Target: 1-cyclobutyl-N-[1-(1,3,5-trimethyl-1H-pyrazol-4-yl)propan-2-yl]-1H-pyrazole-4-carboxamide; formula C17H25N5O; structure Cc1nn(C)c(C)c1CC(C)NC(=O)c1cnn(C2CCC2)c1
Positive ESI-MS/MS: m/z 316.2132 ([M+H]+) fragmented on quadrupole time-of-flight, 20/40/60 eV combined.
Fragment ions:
82.066 [3] | 94.066 [5] | 95.025 [47] | 95.073 [4] | 109.077 [7] | 111.092 [3] | 121.076 [2] | 123.092 [17] | 135.093 [2] | 136.100 [3] | 149.072 [98] | 151.123 [100] | 316.214 [74]
CCS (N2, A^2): 181.2
